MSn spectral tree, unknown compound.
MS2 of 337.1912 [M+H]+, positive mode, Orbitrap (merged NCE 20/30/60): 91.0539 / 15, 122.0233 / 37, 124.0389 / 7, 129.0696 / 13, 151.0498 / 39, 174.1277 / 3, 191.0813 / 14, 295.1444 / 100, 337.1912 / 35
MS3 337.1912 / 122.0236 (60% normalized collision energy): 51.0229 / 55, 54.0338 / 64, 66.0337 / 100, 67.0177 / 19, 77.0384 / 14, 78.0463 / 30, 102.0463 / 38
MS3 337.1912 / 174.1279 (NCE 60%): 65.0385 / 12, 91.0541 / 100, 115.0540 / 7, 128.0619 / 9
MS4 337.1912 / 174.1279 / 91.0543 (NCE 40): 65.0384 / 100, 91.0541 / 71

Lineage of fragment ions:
C21H25N2O2+, minus C15H21N gives C6H4NO2+
C21H25N2O2+, minus C9H9NO2 gives C12H16N+, minus C5H9N gives C7H7+
1. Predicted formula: C21H24N2O2
2. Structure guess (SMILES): CC(C)Oc1ccc(C(=O)N2CC3(CC(c4ccccc4)C3)C2)cn1
